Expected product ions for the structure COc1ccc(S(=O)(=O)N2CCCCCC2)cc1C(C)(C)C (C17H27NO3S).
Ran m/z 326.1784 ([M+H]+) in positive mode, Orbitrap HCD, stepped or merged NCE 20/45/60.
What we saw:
57.0697	35
70.0649	12
91.0540	11
98.0962	27
105.0696	14
245.0843	12
326.1782	100
